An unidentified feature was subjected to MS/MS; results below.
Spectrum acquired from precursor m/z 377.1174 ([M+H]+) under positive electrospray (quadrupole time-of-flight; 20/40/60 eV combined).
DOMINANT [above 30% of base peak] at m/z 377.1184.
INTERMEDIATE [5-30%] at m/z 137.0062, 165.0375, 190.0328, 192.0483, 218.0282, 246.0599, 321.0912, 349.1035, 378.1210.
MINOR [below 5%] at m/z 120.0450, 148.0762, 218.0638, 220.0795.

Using [M+H]+, the arithmetic 377.1174 - 1.0073 gives 376.1101 Da for M.
There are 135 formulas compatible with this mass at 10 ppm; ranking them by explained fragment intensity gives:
C18H20N2O5S +2.2 ppm, 87%
C17H18FN4O3P +0.2 ppm, 81%
C19H16N6OS -1.3 ppm, 81%
C16H14F2N6O3 +1.5 ppm, 81%
C11H18ClFN10S -2.1 ppm, 81%
Formula C18H20N2O5S matches the most product ion signal (+2.2 ppm, 10 rings plus double bonds).
Fragments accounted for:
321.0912 C15H17N2O4S+, loss of C3H4O
246.0599 C13H12NO2S+, loss of C5H9NO3
220.0795 C12H14NOS+, loss of C6H7NO4
218.0282 C11H8NO2S+, loss of C7H13NO3
192.0483 C10H10NOS+, loss of C8H11NO4
190.0328 C10H8NOS+, loss of C8H13NO4
For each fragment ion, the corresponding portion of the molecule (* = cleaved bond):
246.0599 *C(=O)c1sc(-c2ccc(OCC)cc2)nc1C
220.0795 *c1sc(-c2ccc(OCC)cc2)nc1C
218.0282 *Oc1ccc(-c2nc(C)c(C(*)=O)s2)cc1
192.0483 *Oc1ccc(-c2nc(C)c(*)s2)cc1
Identity: 4-[2-(4-ethoxyphenyl)-4-methyl-1,3-thiazole-5-carbonyl]morpholine-2-carboxylic acid, C18H20N2O5S, structure CCOc1ccc(-c2nc(C)c(C(=O)N3CCOC(C(=O)O)C3)s2)cc1.
